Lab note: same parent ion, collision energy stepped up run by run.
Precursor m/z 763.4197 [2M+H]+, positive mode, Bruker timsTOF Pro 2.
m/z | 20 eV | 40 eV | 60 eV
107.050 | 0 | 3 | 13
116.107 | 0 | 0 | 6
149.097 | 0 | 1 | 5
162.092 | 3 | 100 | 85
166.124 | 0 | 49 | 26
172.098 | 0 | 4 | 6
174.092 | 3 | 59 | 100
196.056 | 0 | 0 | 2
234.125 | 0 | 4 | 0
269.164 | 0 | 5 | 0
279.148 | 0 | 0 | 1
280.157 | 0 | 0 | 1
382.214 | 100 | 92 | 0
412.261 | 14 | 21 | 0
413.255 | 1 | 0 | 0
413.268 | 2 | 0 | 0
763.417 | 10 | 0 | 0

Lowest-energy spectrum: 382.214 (C22H28N3O3+) on top. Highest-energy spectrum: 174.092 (C11H12NO+) on top.
Fragments	382.214 C22H28N3O3+; 174.092 C11H12NO+; 166.124 C10H16NO+; 162.092 C10H12NO+; 107.050 C7H7O+
Formula	C22H27N3O3
Smiles	CC(CCc1ccc(O)cc1)NC(=O)NCc1ccc(N2CCCC2=O)cc1
